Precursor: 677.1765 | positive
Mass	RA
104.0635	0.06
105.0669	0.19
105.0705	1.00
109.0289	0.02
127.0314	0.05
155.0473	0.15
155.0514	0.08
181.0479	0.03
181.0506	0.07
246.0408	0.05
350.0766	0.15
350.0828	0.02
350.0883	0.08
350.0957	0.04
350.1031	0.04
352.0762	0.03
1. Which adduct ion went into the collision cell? [2M+Na]+
2. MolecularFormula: C18H17NO3S
3. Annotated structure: Cc1ccc(CS(=O)(=O)Cc2cc(-c3ccccc3)on2)cc1
4. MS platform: Bruker timsTOF Pro 2
5. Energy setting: 60 eV
6. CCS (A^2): 257.4
